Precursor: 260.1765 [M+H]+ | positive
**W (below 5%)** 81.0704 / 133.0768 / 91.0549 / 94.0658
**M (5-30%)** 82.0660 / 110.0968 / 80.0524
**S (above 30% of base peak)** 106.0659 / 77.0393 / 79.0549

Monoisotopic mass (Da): 259.1685. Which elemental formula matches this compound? C15H21N3O. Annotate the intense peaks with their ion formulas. 106.0659 C7H8N+, 79.0549 C6H7+, 77.0393 C6H5+. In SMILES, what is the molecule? N1CCC(NC(=O)c2ncc(C)cc2C)C12CCC2. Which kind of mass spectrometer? Bruker timsTOF Pro 2. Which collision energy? 60 eV. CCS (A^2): 163.3.
